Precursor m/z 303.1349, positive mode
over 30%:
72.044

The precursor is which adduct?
[M+H]+
Which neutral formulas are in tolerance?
C16H18N2O4 (+3.2 ppm), C11H18F4N2O3 (+7.5 ppm), C16H21ClF2O (+9.0 ppm); 40 CHNOPSFCl formulas within 10 ppm
Molecular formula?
C16H18N2O4
Write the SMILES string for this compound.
c1ccc(OC(=O)N(C)C)c2cccc(OC(=O)N(C)C)c12
MS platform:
Bruker timsTOF Pro 2
Energy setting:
40 eV
CCS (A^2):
173.9
